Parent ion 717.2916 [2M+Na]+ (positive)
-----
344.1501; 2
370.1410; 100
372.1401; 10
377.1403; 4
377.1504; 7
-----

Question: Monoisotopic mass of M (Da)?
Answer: 347.1515
Question: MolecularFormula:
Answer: C14H25N3O5S
Question: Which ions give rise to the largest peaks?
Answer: 370.1410 C14H25N3NaO5S+
Question: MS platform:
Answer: Bruker timsTOF Pro 2
Question: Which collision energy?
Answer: 20 eV
Question: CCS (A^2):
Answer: 256.5
